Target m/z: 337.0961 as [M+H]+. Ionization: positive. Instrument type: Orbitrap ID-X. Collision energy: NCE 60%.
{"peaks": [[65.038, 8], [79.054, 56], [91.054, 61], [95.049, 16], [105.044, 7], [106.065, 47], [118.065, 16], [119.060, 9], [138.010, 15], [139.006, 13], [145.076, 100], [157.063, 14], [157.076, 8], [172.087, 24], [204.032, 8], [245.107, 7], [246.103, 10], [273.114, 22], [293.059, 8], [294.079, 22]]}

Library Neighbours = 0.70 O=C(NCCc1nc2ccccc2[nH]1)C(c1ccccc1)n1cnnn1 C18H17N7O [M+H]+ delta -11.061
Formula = C17H13ClN6
Fragments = 145.076 C9H9N2+; 91.054 C7H7+; 79.054 C6H7+
Smiles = c1(-c2nnnn2-c2ccc(C)cc2)cnn(-c2ccc(Cl)cc2)c1
